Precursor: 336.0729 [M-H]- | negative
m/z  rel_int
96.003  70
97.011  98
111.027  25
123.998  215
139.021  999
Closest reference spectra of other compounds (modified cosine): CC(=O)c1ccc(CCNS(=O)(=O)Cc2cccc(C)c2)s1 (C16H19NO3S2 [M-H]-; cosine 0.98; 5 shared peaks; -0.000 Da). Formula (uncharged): C16H19NO3S2. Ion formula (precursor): C16H18NO3S2-. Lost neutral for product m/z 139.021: C9H11NO2S. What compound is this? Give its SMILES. CC(=O)c1ccc(CCNS(=O)(=O)CCc2ccccc2)s1. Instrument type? Orbitrap ID-X. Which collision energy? 60% (normalized).
